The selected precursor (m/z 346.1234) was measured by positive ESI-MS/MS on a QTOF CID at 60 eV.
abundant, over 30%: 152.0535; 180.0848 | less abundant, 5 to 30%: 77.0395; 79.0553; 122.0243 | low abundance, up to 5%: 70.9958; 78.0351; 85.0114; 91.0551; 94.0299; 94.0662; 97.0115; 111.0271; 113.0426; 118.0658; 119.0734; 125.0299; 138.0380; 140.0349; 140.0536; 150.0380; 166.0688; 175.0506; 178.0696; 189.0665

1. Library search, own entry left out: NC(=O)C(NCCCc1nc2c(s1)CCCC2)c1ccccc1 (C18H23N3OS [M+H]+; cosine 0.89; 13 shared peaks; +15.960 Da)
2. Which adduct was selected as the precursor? [M+H]+
3. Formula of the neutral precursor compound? C17H19N3O3S
4. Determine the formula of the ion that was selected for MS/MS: C17H20N3O3S+
5. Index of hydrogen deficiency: 10
6. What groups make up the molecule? carboxylic acid, amide, pyridine, thiazole
7. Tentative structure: O=C(O)c1ccc(C(=O)NCCCc2nc3c(s2)CCCC3)nc1
